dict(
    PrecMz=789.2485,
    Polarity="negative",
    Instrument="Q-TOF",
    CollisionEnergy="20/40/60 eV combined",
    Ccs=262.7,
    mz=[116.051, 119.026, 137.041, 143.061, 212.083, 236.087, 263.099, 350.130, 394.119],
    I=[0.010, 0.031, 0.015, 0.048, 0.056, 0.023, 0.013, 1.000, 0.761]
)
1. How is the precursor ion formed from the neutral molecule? [2M-H]-
2. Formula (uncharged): C21H18FN3O4
3. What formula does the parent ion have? C42H35F2N6O8-
4. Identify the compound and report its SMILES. O=C(O)c1cc(C(=O)N2CCOC(c3ccccc3F)C2)n(-c2ccccc2)n1
